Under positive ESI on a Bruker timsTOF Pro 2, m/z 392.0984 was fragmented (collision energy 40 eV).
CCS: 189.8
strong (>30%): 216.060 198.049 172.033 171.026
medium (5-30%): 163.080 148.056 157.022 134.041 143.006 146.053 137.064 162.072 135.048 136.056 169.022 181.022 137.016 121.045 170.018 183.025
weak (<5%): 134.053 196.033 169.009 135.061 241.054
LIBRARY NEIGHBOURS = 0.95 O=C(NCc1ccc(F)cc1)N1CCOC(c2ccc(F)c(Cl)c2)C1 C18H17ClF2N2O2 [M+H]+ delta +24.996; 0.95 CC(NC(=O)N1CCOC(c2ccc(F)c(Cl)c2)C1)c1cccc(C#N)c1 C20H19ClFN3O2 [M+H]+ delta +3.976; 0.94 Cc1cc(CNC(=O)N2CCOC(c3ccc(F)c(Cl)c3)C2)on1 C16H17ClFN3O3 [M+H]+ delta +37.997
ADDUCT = [M+H]+
CANDIDATE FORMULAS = C13H18ClF4N3O4 (-2.7 ppm), C19H16ClF2N3O2 (+3.1 ppm), C21H23Cl2NS (-4.4 ppm), C19H18FNO5S (+5.5 ppm); 157 CHNOPSFCl formulas within 10 ppm
FORMULA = C19H16ClF2N3O2
FRAGMENTS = 196.033 C10H8ClFN+, 181.022 C10H7ClF+, 148.056 C9H7FN+, 143.006 C7H5ClF+, 136.056 C8H7FN+, 135.048 C8H6FN+, 134.041 C8H5FN+, 121.045 C8H6F+
GROUPS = nitrile; urea; benzene ring; morpholine; aryl fluoride; aryl chloride
SMILES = N#Cc1ccc(F)c(CNC(=O)N2CCOC(c3ccc(F)c(Cl)c3)C2)c1
